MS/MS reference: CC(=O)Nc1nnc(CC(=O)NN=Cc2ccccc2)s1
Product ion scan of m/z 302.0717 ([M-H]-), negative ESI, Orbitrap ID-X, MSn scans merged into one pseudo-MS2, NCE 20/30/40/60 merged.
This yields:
>30%: 57.976	114.013 [C3H4N3S-]	156.023 [C5H6N3OS-]. 5-30%: 41.014 [CHN2-]	65.014 [C3HN2-]	82.041	83.025 [C3H3N2O-]	302.071 [C13H12N5O2S-]. <5%: 40.019 [C2H2N-]	70.983	71.991	72.987	139.992 [C4H2N3OS-]	182.002 [C6H4N3O2S-].
